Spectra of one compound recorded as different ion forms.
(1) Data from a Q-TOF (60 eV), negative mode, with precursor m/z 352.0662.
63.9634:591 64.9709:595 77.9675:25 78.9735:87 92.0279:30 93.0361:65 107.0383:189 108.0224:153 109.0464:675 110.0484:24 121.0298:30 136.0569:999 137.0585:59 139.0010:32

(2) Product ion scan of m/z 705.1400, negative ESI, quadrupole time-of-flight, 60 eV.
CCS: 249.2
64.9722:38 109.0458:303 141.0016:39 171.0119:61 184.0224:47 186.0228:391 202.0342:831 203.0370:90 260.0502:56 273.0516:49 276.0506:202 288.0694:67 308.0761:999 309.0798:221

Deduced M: 353.0735 from 352.0662 as [M-H]-, 353.0736 from 705.1400 as [2M-H]-.
Q: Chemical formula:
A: C16H16FNO5S
Q: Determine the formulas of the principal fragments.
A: from the [2M-H]- precursor, 308.0761 C15H15FNO3S-, 202.0342 C8H9FNO2S-, 141.0016 C6H5O2S-, 109.0458 C7H6F-, 64.9722 HO2S-
Q: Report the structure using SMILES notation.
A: COc1ccc(C(=O)O)cc1S(=O)(=O)NCCc1ccc(F)cc1
